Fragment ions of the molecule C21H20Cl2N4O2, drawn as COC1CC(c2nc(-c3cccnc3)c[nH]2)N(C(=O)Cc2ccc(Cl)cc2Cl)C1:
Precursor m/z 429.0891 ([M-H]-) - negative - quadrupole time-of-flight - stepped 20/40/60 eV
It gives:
**>30%** 243.125 [C13H15N4O-]
**5-30%** 169.052 [C9H5N4-], 184.087 [C11H10N3-], 209.083 [C12H9N4-], 211.099 [C12H11N4-], 429.090 [C21H19Cl2N4O2-]
**<5%** 144.057 [C8H6N3-]
